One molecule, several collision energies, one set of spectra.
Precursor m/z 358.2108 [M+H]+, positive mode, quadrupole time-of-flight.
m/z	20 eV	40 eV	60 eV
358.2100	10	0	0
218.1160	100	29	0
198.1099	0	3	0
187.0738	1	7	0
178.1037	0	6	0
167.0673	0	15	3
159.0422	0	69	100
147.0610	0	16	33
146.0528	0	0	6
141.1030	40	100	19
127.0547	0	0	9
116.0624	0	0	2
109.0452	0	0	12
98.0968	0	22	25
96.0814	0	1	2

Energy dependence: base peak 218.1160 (C11H15F3N+) at low CE -> 159.0422 (C8H6F3+) at high CE.
formula	C18H26F3N3O
name	3-methyl-1-[(piperidin-4-yl)methyl]-3-{1-[2-(trifluoromethyl)phenyl]propan-2-yl}urea
smiles	CC(Cc1ccccc1C(F)(F)F)N(C)C(=O)NCC1CCNCC1
